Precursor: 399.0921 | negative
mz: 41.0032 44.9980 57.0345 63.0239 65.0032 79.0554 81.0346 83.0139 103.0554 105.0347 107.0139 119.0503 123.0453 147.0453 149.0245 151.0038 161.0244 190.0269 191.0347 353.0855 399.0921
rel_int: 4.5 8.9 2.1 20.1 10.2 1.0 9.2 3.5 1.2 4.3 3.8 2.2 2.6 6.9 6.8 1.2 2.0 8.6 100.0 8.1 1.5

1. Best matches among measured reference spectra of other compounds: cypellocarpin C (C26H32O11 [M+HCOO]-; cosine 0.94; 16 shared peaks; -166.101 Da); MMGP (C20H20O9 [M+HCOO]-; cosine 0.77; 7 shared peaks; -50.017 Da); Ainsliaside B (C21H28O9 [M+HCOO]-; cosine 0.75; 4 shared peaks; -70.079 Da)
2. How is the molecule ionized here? [M+HCOO]-
3. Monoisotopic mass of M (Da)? 354.0951
4. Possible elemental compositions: C7H15ClF4N8O2 (-1.0 ppm), C16H18O9 (-3.3 ppm), C23H15ClN2 (+4.3 ppm); 60 CHNOPSFCl formulas within 5 ppm
5. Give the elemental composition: C16H18O9
6. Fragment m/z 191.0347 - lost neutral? C7H12O7
7. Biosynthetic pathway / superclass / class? Polyketides > Chromanes > Chromones
8. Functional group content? phenol; alcohol; glycoside; benzene ring
9. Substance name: Undulatoside A
10. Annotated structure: Cc1cc(=O)c2c(O)cc(OC3OC(CO)C(O)C(O)C3O)cc2o1
11. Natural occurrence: Sinoadina racemosa, Pancratium biflorum, Helichrysum arenarium
12. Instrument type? Orbitrap ID-X, MSn scans merged into one pseudo-MS2
13. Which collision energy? stepped or merged NCE 15/20/40/60
